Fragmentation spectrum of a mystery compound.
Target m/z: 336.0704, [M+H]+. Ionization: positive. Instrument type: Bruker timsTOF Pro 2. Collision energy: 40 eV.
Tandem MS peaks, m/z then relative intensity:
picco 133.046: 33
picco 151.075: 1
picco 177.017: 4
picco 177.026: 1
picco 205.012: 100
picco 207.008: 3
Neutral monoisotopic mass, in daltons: 335.0628
Give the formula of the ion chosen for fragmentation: C16H15FNO4S+
Q: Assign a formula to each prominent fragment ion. 205.012 C11H6FOS+; 177.017 C10H6FS+
What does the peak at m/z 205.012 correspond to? C11H6FOS+
From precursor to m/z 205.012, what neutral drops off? C5H9NO3
Give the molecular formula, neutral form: C16H14FNO4S
RDB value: 10
Which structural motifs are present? carboxylic acid; amide; benzene ring; morpholine; thiophene; aryl fluoride
State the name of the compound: 4-[5-(2-fluorophenyl)thiophene-2-carbonyl]morpholine-2-carboxylic acid
Structure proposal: C1CN(C(=O)c2ccc(-c3ccccc3F)s2)CC(C(=O)O)O1
